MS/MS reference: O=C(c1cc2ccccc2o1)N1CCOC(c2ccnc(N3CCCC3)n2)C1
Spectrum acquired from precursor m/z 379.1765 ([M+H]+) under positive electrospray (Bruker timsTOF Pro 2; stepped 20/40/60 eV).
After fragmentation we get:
89.0397	10	C7H5+
144.0453	9	C9H6NO+
145.0294	61	C9H5O2+
150.0671	9	C7H8N3O+
188.0715	42	C11H10NO2+
190.0984	5	C10H12N3O+
192.1141	22	C10H14N3O+
308.1404	3
379.1786	100	C21H23N4O3+
Ion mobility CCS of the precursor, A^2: 193.1
